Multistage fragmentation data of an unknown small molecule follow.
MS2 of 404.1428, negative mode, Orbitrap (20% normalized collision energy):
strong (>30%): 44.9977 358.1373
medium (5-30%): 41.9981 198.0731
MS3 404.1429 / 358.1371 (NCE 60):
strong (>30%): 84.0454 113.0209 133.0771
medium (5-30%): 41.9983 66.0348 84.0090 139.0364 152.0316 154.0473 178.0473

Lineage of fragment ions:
C20H20F2N3O4-, minus CH2O2 gives C19H18F2N3O2-
Precursor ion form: [M+HCOO]-
Which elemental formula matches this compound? C19H19F2N3O2
Suggested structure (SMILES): O=C(Nc1ccc2c(n1)CCC2)N1CC(O)CC1c1ccc(F)c(F)c1
